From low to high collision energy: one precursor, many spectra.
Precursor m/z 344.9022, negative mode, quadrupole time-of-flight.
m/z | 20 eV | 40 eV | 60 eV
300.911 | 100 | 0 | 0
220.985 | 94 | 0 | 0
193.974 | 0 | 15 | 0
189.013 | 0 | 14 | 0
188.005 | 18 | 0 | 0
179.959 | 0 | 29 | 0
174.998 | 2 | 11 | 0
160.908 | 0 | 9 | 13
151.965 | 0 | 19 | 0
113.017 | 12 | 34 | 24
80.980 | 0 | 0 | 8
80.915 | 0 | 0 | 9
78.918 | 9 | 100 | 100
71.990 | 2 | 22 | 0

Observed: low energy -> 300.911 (C9H6BrN2OS2-) base peak; high energy -> 78.918 (Br-) base peak.
Question: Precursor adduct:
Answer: [M-H]-
Question: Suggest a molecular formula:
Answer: C10H7BrN2O3S2
Question: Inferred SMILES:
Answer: O=C(O)c1csc(CNC(=O)c2ccc(Br)s2)n1
